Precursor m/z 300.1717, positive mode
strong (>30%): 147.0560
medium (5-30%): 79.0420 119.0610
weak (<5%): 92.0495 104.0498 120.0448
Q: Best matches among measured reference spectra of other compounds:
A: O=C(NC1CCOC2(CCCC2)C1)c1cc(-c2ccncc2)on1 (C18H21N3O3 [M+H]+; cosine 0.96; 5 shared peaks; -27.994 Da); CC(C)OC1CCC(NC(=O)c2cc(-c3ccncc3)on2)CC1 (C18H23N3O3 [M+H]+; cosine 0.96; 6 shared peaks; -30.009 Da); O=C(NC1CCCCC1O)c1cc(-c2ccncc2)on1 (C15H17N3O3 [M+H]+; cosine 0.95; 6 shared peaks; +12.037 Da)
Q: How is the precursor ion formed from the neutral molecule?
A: [M+H]+
Q: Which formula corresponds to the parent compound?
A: C17H21N3O2
Q: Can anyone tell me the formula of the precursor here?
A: C17H22N3O2+
Q: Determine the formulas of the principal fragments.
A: 147.0560 C8H7N2O+, 119.0610 C7H7N2+, 79.0420 C5H5N+
Q: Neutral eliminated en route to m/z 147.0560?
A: C9H15NO
Q: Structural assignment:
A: o1nc(C(=O)NC2CCCCC2(C)C)cc1-c1ccncc1
Q: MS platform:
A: Bruker timsTOF Pro 2
Q: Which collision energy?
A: 40 eV
Q: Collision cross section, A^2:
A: 188.5
